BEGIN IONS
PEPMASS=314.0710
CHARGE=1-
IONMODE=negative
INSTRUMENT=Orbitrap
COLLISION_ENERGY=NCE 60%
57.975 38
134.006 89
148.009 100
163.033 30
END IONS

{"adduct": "[M-H]-", "neutral_mass": "315.0790", "candidate_formulas": "C14H13N5O2S (-2.3 ppm), C14H10F5N3 (-3.8 ppm), C13H18Cl2F3N (+4.6 ppm); 26 CHNOPSFCl formulas within 5 ppm", "formula": "C14H13N5O2S", "precursor_ion": "C14H12N5O2S-", "fragments": "163.033 C8H7N2S-; 148.009 C7H4N2S-; 134.006 C7H4NS-", "smiles": "O=C(O)c1cn(C2CCN(c3nc4ccccc4s3)C2)nn1"}
